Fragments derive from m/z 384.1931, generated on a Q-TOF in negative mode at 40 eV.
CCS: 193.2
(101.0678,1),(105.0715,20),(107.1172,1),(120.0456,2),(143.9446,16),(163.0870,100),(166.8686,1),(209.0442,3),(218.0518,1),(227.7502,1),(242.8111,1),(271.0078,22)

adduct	[M+HCOO]-
candidate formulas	C20H25N3O2 (+0.6 ppm), C14H31Cl2N5 (-2.2 ppm), C12H29N5O4S (+2.6 ppm), C10H26FN9OS (-4.7 ppm), C15H31FNO4P (-7.6 ppm); 28 CHNOPSFCl formulas within 10 ppm
formula	C20H25N3O2
fragments	163.0870 C9H11N2O-; 105.0715 C8H9-
groups	amide, urea, benzene ring
smiles	CCc1ccc(C(C)NC(=O)N(C)Cc2cccc(C(N)=O)c2)cc1
